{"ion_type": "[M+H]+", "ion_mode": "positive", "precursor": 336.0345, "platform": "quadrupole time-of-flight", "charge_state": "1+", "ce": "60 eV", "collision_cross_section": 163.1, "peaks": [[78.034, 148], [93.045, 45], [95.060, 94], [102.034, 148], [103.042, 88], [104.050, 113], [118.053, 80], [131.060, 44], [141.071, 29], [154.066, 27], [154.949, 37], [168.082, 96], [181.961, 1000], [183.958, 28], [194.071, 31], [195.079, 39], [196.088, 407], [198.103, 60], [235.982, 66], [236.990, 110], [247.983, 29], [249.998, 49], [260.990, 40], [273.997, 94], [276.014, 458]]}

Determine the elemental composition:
C14H14BrN3O2
Putative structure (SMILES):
O(C)C(=O)C1CCn2c(nnc2-c2ccccc2Br)C1
Proper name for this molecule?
methyl 3-(2-bromophenyl)-5H,6H,7H,8H-[1,2,4]triazolo[4,3-a]pyridine-7-carboxylate
